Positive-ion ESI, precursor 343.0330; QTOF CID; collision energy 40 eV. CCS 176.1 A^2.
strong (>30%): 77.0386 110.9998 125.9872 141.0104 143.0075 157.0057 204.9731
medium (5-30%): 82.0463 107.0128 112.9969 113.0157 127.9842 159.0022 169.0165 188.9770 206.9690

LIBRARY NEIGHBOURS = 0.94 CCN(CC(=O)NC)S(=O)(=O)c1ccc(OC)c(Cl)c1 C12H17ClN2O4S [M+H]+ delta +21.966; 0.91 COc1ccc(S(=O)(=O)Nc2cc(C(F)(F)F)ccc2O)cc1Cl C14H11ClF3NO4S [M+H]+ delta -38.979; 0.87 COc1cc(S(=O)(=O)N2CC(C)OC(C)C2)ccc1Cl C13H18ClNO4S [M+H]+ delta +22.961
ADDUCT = [M+H]+
FORMULA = C11H13ClF2N2O4S
FRAGMENTS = 188.9770 C7H6ClO2S+, 110.9998 C6H4Cl+, 82.0463 C2H6F2N+, 77.0386 C6H5+
DIAGNOSTIC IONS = 77.0386 = phenyl
SMILES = COc1ccc(S(=O)(=O)NCC(=O)NCC(F)F)cc1Cl
NAME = 2-(3-chloro-4-methoxybenzenesulfonamido)-N-(2,2-difluoroethyl)acetamide
